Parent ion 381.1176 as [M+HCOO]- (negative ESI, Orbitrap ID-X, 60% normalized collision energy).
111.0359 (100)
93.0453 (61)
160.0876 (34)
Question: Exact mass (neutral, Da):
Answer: 336.1198
Question: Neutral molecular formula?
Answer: C16H15F3N4O
Question: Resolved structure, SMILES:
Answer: O=C(Nc1cc(F)cc(F)c1)N1CCN(c2ncccc2F)CC1
